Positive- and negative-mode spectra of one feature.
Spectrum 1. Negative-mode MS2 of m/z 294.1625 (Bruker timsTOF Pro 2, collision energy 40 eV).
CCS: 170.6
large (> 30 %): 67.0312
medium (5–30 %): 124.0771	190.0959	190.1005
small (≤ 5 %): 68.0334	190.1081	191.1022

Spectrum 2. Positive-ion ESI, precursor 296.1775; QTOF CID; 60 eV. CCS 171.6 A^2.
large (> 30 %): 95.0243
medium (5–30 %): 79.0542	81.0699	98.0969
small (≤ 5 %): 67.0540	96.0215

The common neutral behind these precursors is 295.1698 from 294.1625 as [M-H]-; 295.1702 from 296.1775 as [M+H]+.
Question: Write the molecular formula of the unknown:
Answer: C15H22FN3O2
Question: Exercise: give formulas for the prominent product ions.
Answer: from the [M-H]- precursor, 124.0771 C7H10NO-
Question: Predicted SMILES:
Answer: O=C(NC1CCCCC1F)c1ccnn1C1CCOCC1
